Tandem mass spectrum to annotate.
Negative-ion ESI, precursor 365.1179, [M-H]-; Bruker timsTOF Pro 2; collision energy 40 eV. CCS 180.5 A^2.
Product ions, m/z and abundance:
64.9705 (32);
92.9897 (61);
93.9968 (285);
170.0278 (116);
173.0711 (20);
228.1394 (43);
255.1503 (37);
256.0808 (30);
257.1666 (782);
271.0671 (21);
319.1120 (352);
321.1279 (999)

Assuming [M-H]-, what neutral mass results? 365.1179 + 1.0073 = 366.1252 Da.
Mass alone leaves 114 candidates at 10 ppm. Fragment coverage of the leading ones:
C17H22N2O5S +0.6 ppm, 100%
C14H23FN2O6S -2.5 ppm, 99%
C18H24ClN2O2P -3.3 ppm, 99%
C11H23N6O4PS +3.5 ppm, 100%
Coverage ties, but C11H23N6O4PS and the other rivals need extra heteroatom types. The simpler C17H22N2O5S is right (+0.6 ppm; RDBE 8).
Peak-by-peak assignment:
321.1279 C16H21N2O3S-, loss of carbon dioxide (CO2)
319.1120 C16H19N2O3S-, loss of formic acid (or H2O + CO) (CH2O2)
228.1394 C15H18NO-, loss of C2H3NO4S
170.0278 C7H8NO2S-, loss of C10H13NO3
93.9968 CH4NO2S-, loss of C16H17NO3
92.9897 CH3NO2S-, loss of C16H18NO3
64.9705 HO2S-, loss of C17H20N2O3
Cleavage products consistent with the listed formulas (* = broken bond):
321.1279 *C1CC2CCCCC2N1C(=O)c1cccc(S(=O)(=O)NC)c1
319.1120 *C1CC2CCCCC2N1C(=O)c1cccc(S(=O)(=O)NC)c1
228.1394 *c1cccc(C(=O)N2C(*)CC3CCCCC32)c1
170.0278 *c1cccc(S(=O)(=O)NC)c1
Confirmed: CNS(=O)(=O)c1cccc(C(=O)N2C(C(=O)O)CC3CCCCC32)c1 (C17H22N2O5S).
